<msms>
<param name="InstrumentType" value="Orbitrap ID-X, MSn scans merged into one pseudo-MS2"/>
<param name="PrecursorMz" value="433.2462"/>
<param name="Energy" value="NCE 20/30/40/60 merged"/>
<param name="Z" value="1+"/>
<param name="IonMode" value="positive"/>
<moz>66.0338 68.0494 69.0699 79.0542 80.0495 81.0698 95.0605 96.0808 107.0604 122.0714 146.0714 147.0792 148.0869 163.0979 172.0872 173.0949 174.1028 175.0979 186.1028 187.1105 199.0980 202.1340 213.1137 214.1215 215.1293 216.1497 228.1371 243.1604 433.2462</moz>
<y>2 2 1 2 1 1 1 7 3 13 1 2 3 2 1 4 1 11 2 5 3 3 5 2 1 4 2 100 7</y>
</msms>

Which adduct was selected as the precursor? [M+H]+
What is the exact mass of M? 432.2386
Elemental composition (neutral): C23H28N8O
Which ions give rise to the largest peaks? 243.1604 C14H19N4+, 213.1137 C12H13N4+, 175.0979 C9H11N4+, 96.0808 C6H10N+
Inferred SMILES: Cc1cc(N2CCC(COc3cc(-n4nc(C)cc4C)ncn3)CC2)n2nc(C)cc2n1
